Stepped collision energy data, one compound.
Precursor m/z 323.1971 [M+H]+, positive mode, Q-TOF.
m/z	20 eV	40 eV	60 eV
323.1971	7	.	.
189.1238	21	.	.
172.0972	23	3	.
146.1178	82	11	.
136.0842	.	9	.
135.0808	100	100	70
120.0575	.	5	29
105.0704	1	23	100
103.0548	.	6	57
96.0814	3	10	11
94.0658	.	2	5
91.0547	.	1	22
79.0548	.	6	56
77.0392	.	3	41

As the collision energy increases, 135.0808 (C9H11O+) gives way to 105.0704 (C8H9+) as the dominant ion.
Q: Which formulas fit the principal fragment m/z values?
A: 189.1238 C8H17N2O3+, 172.0972 C8H14NO3+, 146.1178 C7H16NO2+, 135.0808 C9H11O+, 120.0575 C8H8O+, 105.0704 C8H9+, 103.0548 C8H7+, 96.0814 C6H10N+
Q: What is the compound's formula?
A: C17H26N2O4
Q: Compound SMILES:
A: COc1ccc(C(C)NC(=O)N2CC(OC)CC2(C)CO)cc1
